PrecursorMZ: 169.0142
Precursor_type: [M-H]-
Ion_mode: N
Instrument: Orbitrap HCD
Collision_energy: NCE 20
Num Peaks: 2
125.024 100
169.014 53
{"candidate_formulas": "C7H6O5 (-0.3 ppm), C5H8F2O2S (+1.0 ppm)", "formula": "C7H6O5", "precursor_ion": "C7H5O5-", "fragments": "125.024 C6H5O3-", "neutral_losses": "CO2 (carbon dioxide) to 125.024", "class": "Benzoic acids and derivatives", "name": "Gallic acid", "smiles": "O=C(O)c1cc(O)c(O)c(O)c1"}
